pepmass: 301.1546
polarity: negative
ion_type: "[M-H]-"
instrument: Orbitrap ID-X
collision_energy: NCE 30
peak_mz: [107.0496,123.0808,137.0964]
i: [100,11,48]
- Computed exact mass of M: 302.1630
- Neutral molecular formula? C17H22N2O3
- Peak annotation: 123.0808 C8H11O-; 107.0496 C7H7O-
- SMILES: Cc1ccccc1OCC(=O)NN=C1CC(=O)CC(C)(C)C1
